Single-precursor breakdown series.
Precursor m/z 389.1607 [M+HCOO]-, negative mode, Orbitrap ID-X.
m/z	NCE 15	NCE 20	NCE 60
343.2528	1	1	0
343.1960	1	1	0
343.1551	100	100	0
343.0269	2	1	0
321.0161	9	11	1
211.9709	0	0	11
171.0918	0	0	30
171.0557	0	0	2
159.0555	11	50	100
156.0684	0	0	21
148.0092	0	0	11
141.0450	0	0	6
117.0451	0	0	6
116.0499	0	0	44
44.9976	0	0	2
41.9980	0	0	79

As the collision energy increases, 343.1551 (C21H19N4O-) gives way to 159.0555 (C9H7N2O-) as the dominant ion.
Question: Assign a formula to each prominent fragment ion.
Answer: 343.1551 C21H19N4O-, 171.0918 C11H11N2-, 159.0555 C9H7N2O-, 156.0684 C10H8N2-, 116.0499 C8H6N-, 41.9980 CNO-
Question: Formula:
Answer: C21H20N4O
Question: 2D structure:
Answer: c12ccccc1cc(C(=O)NCCc1ccc(-c3ccnn3C)cc1)[nH]2
